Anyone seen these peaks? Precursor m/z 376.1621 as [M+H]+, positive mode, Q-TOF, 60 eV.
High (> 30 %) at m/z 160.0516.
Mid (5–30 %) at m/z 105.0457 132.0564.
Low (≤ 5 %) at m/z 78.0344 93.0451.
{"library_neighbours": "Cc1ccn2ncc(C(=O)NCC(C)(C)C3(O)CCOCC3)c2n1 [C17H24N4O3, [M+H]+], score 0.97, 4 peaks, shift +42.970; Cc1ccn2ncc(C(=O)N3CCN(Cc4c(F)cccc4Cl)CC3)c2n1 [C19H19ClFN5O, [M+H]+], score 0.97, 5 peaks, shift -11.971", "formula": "C17H21N5O5", "smiles": "CC(=O)N(CC(=O)O)CC1CN(C(=O)c2cnn3ccc(C)nc23)CCO1"}
